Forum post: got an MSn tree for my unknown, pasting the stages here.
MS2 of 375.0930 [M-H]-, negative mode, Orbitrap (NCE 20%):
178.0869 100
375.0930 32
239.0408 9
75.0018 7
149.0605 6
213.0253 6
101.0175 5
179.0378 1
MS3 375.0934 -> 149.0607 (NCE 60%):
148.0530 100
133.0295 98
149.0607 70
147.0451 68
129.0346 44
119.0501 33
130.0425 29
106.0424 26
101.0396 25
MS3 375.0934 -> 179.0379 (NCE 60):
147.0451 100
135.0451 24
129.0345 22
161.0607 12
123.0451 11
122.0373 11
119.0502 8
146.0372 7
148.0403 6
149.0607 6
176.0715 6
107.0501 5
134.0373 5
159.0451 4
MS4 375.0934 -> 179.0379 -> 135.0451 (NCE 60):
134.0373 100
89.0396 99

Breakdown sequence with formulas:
C19H20ClN2O2S- -(C10H11ClN2S)-> C9H9O2-
Which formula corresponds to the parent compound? C19H21ClN2O2S. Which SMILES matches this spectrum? Oc1cc2c(cc1O)CN(C(=S)NCCc1ccc(Cl)cc1)CCC2. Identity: TO0A0464.
